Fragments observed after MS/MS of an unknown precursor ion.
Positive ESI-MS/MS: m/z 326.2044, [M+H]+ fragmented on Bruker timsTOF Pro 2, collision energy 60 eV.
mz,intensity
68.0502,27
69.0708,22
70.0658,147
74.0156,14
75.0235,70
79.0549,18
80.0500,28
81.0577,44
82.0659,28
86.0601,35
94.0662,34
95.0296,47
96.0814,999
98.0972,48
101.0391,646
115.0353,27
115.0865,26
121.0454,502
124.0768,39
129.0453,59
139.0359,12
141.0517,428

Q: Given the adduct [M+H]+, what is the neutral mass? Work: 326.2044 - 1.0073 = 325.1971 Da.
At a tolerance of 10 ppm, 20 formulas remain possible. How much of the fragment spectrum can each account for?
C19H29ClFN -0.4 ppm, 61%
C12H23N9O2 -1.1 ppm, 81%
C17H25F2N3O +1.7 ppm, 98%
C17H28FN3S -5.1 ppm, 81%
C20H24FN3 +5.2 ppm, 83%
Result: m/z 141.0517 explained (C8H7F2+, C17H25F2N3O); not explained (C20H24FN3).
Note: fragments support C17H25F2N3O best. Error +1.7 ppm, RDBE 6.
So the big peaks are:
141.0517 C8H7F2+, loss of C9H19N3O
124.0768 C7H10NO+, loss of C10H16F2N2
101.0391 C8H5+, loss of C9H21F2N3O
98.0972 C6H12N+, loss of C11H14F2N2O
96.0814 C6H10N+, loss of C11H16F2N2O
95.0296 C6H4F+, loss of C11H22FN3O
81.0577 C5H7N+, loss of C12H19F2N2O
75.0235 C6H3+, loss of C11H23F2N3O
70.0658 C4H8N+, loss of C13H18F2N2O
Bond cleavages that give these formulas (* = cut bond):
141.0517 *C(C)c1cc(F)cc(F)c1
124.0768 *C(=O)CN1CCC(*)CC1
98.0972 *CN1CCC(*)CC1
96.0814 *CN1CCC(*)CC1
The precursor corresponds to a C17H25F2N3O species with structure c1(C(C)NC2CCN(CC(=O)N(C)C)CC2)cc(F)cc(F)c1.
